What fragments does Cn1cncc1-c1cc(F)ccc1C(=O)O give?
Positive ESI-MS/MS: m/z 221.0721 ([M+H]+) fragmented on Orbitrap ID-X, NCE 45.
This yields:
107.029   21
121.045   3
134.040   14
148.056   8
149.040   8
152.051   2
153.035   3
160.043   2
161.002   3
162.035   39
163.043   4
164.050   3
174.035   4
175.067   7
176.051   19
186.058   2
188.038   2
202.054   3
203.062   100
221.072   20
